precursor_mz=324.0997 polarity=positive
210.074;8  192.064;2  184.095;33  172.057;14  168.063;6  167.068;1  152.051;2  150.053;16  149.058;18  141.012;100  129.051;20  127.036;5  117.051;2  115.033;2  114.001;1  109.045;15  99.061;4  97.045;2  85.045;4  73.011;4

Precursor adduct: [M+H]+. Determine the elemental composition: C12H16F3N3O2S. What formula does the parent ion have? C12H17F3N3O2S+. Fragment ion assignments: 184.095 C7H13F3NO+; 150.053 C6H7F3N+; 149.058 C7H8F3+; 141.012 C5H5N2OS+; 129.051 C7H7F2+. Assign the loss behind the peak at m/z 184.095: C5H4N2OS. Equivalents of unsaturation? 5. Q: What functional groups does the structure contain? alcohol, urea, piperidine, thiazole, trifluoromethyl. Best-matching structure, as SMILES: Cc1cnc(NC(=O)N2CCC(C(O)C(F)(F)F)CC2)s1. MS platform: Bruker timsTOF Pro 2. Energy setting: 40 eV. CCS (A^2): 172.2.
